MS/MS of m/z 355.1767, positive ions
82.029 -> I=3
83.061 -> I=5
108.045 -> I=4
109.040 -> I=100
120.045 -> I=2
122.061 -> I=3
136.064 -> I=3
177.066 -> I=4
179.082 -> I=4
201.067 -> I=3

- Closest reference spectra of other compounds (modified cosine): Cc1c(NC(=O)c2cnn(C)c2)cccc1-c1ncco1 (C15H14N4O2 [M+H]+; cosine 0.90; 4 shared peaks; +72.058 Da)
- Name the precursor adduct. [M+H]+
- Formula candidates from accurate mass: C19H22N4O3 (+0.7 ppm), C16H29ClF2N2S (-3.9 ppm), C12H19FN10O2 (+5.0 ppm), C16H32Cl2N2S (+8.7 ppm); 53 CHNOPSFCl formulas within 10 ppm
- What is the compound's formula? C19H22N4O3
- Composition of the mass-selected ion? C19H23N4O3+
- Key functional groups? amide, lactam, benzene ring, pyrazole
- Enter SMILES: Cc1c(C(=O)Nc2ccc3c(c2)N(C)C(=O)CO3)cnn1C1CCCC1
- Name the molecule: 1-cyclopentyl-5-methyl-N-(4-methyl-3-oxo-3,4-dihydro-2H-1,4-benzoxazin-6-yl)-1H-pyrazole-4-carboxamide
- Instrument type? Bruker timsTOF Pro 2
- Collision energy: 60 eV
- CCS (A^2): 194.8
